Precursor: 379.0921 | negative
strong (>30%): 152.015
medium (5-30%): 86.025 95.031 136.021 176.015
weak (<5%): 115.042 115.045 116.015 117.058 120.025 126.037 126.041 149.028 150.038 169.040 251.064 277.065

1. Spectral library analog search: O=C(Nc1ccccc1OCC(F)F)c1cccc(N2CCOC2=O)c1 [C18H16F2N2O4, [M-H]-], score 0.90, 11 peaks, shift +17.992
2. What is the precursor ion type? [M-H]-
3. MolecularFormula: C18H15F3N2O4
4. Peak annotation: 176.015 C9H3FNO2-, 152.015 C7H3FNO2-, 136.021 C7H3FNO-, 95.031 C6H4F-, 86.025 C3H4NO2-
5. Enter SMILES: O=C(Nc1ccc(F)cc1OCC(F)F)c1cccc(N2CCOC2=O)c1
6. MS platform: Bruker timsTOF Pro 2
7. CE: 60 eV
8. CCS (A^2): 184.3
